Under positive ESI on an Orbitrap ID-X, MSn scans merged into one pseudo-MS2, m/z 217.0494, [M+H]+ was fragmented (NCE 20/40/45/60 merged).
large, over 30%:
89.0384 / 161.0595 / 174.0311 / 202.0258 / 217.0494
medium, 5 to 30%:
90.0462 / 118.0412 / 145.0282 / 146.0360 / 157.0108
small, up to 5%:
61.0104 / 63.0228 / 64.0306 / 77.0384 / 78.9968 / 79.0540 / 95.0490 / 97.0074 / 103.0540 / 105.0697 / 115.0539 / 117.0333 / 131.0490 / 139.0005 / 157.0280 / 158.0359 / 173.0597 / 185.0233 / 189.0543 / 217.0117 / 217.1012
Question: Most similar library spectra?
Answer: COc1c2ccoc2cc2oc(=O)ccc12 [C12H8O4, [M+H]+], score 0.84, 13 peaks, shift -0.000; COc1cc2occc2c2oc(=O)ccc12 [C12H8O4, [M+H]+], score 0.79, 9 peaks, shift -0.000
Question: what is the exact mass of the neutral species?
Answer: 216.0423
Question: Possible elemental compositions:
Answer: C12H8O4 (-0.6 ppm), C7H9ClN4O2 (+3.3 ppm), C6H9N4O3P (+4.2 ppm), C7H11F3O2S (-4.9 ppm); 6 CHNOPSFCl formulas within 5 ppm
Question: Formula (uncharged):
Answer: C12H8O4
Question: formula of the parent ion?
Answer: C12H9O4+
Question: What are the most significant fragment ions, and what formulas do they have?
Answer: 202.0258 C11H6O4+, 174.0311 C10H6O3+
Question: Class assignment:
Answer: Furanocoumarins
Question: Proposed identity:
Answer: methoxsalen
Question: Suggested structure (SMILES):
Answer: COc1c2occc2cc2ccc(=O)oc12
